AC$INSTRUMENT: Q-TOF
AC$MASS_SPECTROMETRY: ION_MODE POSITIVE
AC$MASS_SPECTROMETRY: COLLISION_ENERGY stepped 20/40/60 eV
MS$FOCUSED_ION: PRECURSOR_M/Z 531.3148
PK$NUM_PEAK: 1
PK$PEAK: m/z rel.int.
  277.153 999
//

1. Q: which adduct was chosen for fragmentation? [2M+Na]+
2. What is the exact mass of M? 254.1630
3. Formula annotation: C13H22N2O3
4. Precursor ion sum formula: C26H44N4NaO6+
5. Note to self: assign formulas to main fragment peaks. 277.153 C13H22N2NaO3+
